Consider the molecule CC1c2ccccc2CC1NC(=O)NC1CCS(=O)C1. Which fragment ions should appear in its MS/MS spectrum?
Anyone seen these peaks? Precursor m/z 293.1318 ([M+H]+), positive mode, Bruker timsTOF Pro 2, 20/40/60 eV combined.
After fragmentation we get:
tall, >30%: 102.0377 [C4H8NS+], 120.0481 [C4H10NOS+]. medium, 5-30%: 85.0111 [C4H5S+], 91.0547 [C7H7+], 103.0217 [C4H7OS+], 131.0858 [C10H11+], 146.0275 [C5H8NO2S+]. short, <5%: 148.1124 [C10H14N+].
Collision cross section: 251.5
